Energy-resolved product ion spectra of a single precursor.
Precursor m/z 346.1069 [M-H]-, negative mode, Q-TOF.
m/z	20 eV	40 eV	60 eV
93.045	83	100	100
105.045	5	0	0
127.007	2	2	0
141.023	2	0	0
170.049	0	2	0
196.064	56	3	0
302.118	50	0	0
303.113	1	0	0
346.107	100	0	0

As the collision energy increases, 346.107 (C16H17ClN5O2-) gives way to 93.045 (C5H5N2-) as the dominant ion.
fragments: 302.118 C15H17ClN5-, 196.064 C9H11ClN3-, 93.045 C5H5N2-
formula: C16H18ClN5O2
name: 5-chloro-6-{4-[2-(pyrazin-2-yl)ethyl]piperazin-1-yl}pyridine-3-carboxylic acid
smiles: O=C(O)c1cnc(N2CCN(CCc3cnccn3)CC2)c(Cl)c1
